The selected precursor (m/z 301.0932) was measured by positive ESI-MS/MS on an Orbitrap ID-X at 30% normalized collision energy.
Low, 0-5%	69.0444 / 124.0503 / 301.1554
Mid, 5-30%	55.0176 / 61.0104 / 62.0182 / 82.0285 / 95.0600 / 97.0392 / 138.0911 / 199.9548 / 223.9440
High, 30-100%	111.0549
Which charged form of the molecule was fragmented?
[M+H]+
Enter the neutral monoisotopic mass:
300.0859
Propose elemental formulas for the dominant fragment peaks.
111.0549 C5H7N2O+, 97.0392 C4H5N2O+, 95.0600 C5H7N2+, 82.0285 C4H4NO+, 55.0176 C3H3O+
What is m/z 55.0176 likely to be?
C3H3O+
Interpret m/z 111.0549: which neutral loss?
C9H6N2O3
What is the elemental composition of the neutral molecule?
C14H12N4O4
double_bond_equivalents:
11
Which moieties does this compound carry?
amide; furan
Canonical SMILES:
Cc1noc(C2CN(C(=O)c3cc(-c4ccco4)on3)C2)n1
